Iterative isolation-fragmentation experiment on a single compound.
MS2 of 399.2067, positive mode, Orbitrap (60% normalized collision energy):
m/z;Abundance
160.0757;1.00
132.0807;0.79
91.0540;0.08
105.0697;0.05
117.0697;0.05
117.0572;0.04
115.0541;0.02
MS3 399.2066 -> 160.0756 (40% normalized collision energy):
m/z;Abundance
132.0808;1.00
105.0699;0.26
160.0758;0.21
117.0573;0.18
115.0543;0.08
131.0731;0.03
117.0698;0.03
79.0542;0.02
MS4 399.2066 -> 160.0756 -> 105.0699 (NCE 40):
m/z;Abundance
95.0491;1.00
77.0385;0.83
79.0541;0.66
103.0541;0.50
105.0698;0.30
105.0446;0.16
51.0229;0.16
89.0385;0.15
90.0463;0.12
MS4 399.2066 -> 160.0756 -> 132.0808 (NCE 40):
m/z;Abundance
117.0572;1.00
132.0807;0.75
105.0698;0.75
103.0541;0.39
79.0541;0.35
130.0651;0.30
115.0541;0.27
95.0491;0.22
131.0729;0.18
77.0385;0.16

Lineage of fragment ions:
C26H27N2O2+ -(C16H17NO)-> C10H10NO+ -(C2HNO)-> C8H9+
C26H27N2O2+ -(C16H17NO)-> C10H10NO+ -(CO)-> C9H10N+
- Adduct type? [M+H]+
- Proposed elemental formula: C26H26N2O2
- SMILES: CC(NC(=O)C(Cc1ccccc1)Cc1ccccc1)c1ccc2c(c1)CC(=O)N2
